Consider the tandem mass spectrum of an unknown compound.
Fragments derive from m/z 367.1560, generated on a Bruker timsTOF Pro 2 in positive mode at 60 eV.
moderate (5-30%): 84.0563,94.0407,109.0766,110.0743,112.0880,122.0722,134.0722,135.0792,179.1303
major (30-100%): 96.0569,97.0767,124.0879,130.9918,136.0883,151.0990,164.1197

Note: [M+H]+ assumed; M = 367.1560 - 1.0073 = 366.1487 Da.
Accurate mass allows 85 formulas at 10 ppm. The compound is C15H22N6O3S (+3.6 ppm, 8 rings plus double bonds).
Peak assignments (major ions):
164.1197 C9H14N3+, loss of C6H9N3O3S
151.0990 C7H11N4+, loss of C8H12N2O3S
136.0883 C7H10N3+, loss of C8H13N3O3S
130.9918 C3H3N2O2S+, loss of C12H20N4O
124.0879 C6H10N3+, loss of C9H13N3O3S
97.0767 C5H9N2+, loss of C10H14N4O3S
96.0569 C4H6N3+, loss of C11H17N3O3S
Substructures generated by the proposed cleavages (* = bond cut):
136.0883 *CCN(*)c1ccnn1CC
130.9918 *n1cncc1S(*)(=O)=O
124.0879 *CN(*)c1ccnn1CC
Solution: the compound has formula C15H22N6O3S and SMILES CCn1cncc1S(=O)(=O)NC1CCCN(c2ccnn2CC)C1=O.
